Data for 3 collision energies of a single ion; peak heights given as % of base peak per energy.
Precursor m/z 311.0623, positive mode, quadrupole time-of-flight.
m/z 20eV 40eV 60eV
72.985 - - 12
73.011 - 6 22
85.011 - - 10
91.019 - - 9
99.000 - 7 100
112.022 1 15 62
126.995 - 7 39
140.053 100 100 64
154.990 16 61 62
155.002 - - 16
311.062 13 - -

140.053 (C7H10NS+) rules the low-energy spectrum, and 99.000 (C5H4Cl+) rules the high-energy one.
{"adduct": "[M+H]+", "fragments": "154.990 C7H4ClO2+; 140.053 C7H10NS+; 126.995 C6H4ClO+; 112.022 C5H6NS+; 99.000 C5H4Cl+", "formula": "C14H15ClN2O2S", "smiles": "Cc1cnc(C(CC)NC(=O)c2ccc(O)c(Cl)c2)s1"}
